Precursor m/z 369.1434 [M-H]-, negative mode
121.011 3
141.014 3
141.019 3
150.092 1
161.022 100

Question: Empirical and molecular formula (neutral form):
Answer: C18H21F3N2O3
Question: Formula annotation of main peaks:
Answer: 161.022 C7H4F3O-
Question: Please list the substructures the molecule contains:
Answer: amide; benzene ring; piperidine; trifluoromethyl
Question: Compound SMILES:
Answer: c1(C(F)(F)F)ccccc1OCC(=O)NC1CCN(C(=O)C2CC2)CC1
Question: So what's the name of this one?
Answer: N-(1-cyclopropanecarbonylpiperidin-4-yl)-2-[2-(trifluoromethyl)phenoxy]acetamide
Question: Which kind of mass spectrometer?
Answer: Bruker timsTOF Pro 2
Question: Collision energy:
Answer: 60 eV
Question: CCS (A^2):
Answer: 188.4
